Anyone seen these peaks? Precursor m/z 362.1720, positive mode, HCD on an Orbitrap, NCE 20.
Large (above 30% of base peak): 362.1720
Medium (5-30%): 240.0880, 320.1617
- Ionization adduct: [M+H]+
- Theoretical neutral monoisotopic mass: 361.1651
- Anyone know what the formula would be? C19H19N7O
- What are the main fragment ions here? 320.1617 C17H18N7+, 240.0880 C12H10N5O+
- SMILES: CCn1cc(C2CC(=O)Nc3c2c(C)nn3-c2nc3ccccc3[nH]2)cn1
- Name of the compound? 1-(1H-1,3-BENZODIAZOL-2-YL)-4-(1-ETHYL-1H-PYRAZOL-4-YL)-3-METHYL-1H,4H,5H,6H,7H-PYRAZOLO[3,4-B]PYRIDIN-6-ONE
